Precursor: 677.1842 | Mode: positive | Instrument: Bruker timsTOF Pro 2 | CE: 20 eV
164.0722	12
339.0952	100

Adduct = [2M+H]+
Neutral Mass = 338.0878
Formula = C16H13F3N2O3
Fragments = 339.0952 C16H14F3N2O3+
Smiles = NC(=O)COc1cccc(CNC(=O)c2cc(F)c(F)c(F)c2)c1
